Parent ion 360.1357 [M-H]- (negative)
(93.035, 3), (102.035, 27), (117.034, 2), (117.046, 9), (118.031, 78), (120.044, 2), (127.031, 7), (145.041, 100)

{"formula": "C21H19N3O3", "precursor_ion": "C21H18N3O3-", "smiles": "O=C(NC1CC2(CCC2)Oc2ccccc21)c1n[nH]c(=O)c2ccccc12", "instrument": "Bruker timsTOF Pro 2", "collision_energy": "60 eV", "ccs": "195.8"}
